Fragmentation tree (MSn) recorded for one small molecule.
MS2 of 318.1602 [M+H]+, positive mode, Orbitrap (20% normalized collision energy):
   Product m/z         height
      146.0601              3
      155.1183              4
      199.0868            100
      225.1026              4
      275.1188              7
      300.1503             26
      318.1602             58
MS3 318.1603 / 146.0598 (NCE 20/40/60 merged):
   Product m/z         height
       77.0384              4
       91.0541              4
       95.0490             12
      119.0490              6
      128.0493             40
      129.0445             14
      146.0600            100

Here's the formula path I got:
C20H20N3O+, minus C11H12N2 gives C9H8NO+
- Chemical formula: C20H19N3O
- What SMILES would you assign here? N1(C(=O)c2ccc3ccccc3n2)CCN(c2ccccc2)CC1
